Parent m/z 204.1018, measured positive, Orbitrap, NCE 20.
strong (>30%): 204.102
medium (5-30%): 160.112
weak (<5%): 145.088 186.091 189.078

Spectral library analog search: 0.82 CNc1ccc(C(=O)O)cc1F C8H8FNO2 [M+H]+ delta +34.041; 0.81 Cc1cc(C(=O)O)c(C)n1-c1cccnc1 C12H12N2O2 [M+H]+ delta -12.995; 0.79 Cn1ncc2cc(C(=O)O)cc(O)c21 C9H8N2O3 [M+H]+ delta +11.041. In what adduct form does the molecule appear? [M+H]+. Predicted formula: C12H13NO2. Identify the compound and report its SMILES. CC1=Nc2cccc(C(=O)O)c2C1(C)C.
